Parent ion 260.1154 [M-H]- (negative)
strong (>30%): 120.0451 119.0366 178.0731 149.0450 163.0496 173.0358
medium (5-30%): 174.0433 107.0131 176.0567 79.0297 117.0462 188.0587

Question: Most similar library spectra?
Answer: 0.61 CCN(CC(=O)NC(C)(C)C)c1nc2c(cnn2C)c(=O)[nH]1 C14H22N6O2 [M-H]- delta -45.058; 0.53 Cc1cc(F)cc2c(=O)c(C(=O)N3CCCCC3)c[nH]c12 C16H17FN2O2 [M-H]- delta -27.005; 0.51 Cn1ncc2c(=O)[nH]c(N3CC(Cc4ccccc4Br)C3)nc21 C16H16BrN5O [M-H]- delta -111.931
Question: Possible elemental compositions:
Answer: C12H15N5O2 (+0.4 ppm), C12H23NOS2 (+2.2 ppm), C7H18F3N5S (-3.2 ppm), C7H15F4N5O (+5.4 ppm); 12 CHNOPSFCl formulas within 10 ppm
Question: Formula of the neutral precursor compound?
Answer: C12H15N5O2
Question: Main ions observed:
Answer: 178.0731 C7H8N5O-; 174.0433 C7H4N5O-; 119.0366 C5H3N4-
Question: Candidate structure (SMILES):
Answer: Cn1ncc2c(=O)[nH]c(N3CC(O)C4(CC4)C3)nc21
Question: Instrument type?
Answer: Bruker timsTOF Pro 2
Question: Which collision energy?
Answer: 60 eV
Question: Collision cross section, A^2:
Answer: 164.1
